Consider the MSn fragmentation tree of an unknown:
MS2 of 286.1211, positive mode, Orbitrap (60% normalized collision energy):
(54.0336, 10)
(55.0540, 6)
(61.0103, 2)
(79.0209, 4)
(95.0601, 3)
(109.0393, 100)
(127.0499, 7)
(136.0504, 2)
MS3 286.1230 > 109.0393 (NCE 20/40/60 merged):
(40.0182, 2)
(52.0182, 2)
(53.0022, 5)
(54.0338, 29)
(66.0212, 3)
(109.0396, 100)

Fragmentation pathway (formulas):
C12H20N3O3S+ -(C7H15NO2S)-> C5H5N2O+
ADDUCT	[M+H]+
FORMULA	C12H19N3O3S
SMILES	CCCN(C(=O)c1ccnn1C)C1CCS(=O)(=O)C1
